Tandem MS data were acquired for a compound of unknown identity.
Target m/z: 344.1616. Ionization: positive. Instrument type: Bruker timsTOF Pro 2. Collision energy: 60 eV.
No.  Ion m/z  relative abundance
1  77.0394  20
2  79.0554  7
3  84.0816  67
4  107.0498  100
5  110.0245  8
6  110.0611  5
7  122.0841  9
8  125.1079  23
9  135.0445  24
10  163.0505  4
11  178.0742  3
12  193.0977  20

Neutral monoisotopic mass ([M+H]+): 344.1616 - 1.0073 = 343.1543 Da
50 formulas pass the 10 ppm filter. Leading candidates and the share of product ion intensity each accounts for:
C15H22FN3O5 -0.1 ppm, 100%
C11H21N9O2S +1.3 ppm, 100%
C18H21N3O4 +3.3 ppm, 100%
C16H18FN7O -4.0 ppm, 100%
Parsimony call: C18H21N3O4 (+3.3 ppm, RDBE 10) beats C15H22FN3O5, which covers the fragments equally but needs more heteroatom kinds.
What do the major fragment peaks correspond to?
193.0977 C10H13N2O2+, loss of C8H9NO2
178.0742 C9H10N2O2+, loss of C9H12NO2
135.0445 C8H7O2+, loss of C10H15N3O2
125.1079 C7H13N2+, loss of C11H9NO4
122.0841 C7H10N2+, loss of C11H12NO4
107.0498 C7H7O+, loss of C11H15N3O3
79.0554 C6H7+, loss of C12H15N3O4
77.0394 C6H5+, loss of C12H17N3O4; phenyl
Final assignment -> 4-{[(2-tert-butyl-4-methyl-6-oxo-1,6-dihydropyrimidin-5-yl)formamido]methyl}benzoic acid, C18H21N3O4, Cc1nc(C(C)(C)C)[nH]c(=O)c1C(=O)NCc1ccc(C(=O)O)cc1
